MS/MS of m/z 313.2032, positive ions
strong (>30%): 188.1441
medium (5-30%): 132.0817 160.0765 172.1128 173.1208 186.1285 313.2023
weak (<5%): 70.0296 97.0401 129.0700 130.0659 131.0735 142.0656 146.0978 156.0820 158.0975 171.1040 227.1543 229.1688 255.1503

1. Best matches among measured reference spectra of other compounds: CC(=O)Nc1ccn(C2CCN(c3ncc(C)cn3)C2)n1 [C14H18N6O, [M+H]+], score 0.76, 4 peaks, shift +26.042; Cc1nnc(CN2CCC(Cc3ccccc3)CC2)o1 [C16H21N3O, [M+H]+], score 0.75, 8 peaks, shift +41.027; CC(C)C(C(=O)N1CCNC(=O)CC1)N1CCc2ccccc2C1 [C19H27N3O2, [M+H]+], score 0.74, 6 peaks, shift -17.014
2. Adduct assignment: [M+H]+
3. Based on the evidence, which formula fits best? C18H24N4O
4. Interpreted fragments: 188.1441 C13H18N+; 173.1208 C12H15N+; 132.0817 C9H10N+
5. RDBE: 9
6. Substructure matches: amide; benzene ring
7. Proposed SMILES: CCn1nncc1C(=O)N1CCc2ccc(C(C)(C)C)cc2C1
8. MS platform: Bruker timsTOF Pro 2
9. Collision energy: 40 eV
10. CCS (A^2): 184.0
